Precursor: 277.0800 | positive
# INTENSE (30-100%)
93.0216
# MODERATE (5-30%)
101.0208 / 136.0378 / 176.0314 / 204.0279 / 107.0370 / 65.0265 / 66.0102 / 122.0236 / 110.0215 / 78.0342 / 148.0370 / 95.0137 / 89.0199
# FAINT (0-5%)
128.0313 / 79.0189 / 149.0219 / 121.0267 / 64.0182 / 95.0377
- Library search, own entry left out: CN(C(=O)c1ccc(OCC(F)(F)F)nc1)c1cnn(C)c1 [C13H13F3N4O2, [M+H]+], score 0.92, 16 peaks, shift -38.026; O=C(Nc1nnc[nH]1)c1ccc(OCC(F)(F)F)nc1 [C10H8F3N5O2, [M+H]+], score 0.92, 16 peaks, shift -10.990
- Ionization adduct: [M+H]+
- So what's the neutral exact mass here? 276.0722
- Write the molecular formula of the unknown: C11H11F3N2O3
- Putative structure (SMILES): O=C(c1ccc(OCC(F)(F)F)nc1)N1CC(O)C1
- Which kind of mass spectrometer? Bruker timsTOF Pro 2
- Energy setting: 60 eV
- Collision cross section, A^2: 161.1
